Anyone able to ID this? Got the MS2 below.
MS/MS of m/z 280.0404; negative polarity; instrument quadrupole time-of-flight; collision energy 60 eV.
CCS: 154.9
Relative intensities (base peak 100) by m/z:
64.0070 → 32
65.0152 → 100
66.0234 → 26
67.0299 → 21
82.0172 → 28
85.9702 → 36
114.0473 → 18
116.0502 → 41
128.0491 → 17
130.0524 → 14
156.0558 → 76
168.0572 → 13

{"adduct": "[M-H]-", "neutral_mass": "281.0470", "precursor_ion": "C11H10N3O4S-", "fragments": "116.0502 C8H6N-; 67.0299 C3H3N2-; 66.0234 C3H2N2-; 65.0152 C3HN2-", "formula": "C11H11N3O4S", "rdbe": "8", "groups": "carboxylic acid; aniline nitrogen; sulfonamide; benzene ring; pyrazole", "smiles": "CN(c1ccccc1C(=O)O)S(=O)(=O)c1cn[nH]c1", "name": "2-(N-methyl-1H-pyrazole-4-sulfonamido)benzoic acid"}
